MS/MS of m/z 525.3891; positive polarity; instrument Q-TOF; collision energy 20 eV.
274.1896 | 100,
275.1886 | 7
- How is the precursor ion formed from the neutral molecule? [2M+Na]+
- Deduce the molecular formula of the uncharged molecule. C14H25N3O
- Parent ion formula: C28H50N6NaO2+
- Identify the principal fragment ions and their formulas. 274.1896 C14H25N3NaO+
